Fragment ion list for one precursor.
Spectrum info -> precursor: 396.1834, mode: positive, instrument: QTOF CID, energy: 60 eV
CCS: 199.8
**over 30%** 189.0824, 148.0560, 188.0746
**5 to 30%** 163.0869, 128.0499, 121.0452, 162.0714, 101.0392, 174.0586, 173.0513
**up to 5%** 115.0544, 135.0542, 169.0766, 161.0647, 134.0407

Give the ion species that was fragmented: [M+H]+
Q: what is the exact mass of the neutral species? 395.1758
Peak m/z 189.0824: C11H10FN2+
Which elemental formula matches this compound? C21H22FN5O2
Double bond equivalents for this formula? 13
Inferred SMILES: C1COCCN1c1ccnc(C(=O)NC(c2ccccc2F)c2nccn2C)c1
Compound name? N-[(2-fluorophenyl)(1-methyl-1H-imidazol-2-yl)methyl]-4-(morpholin-4-yl)pyridine-2-carboxamide
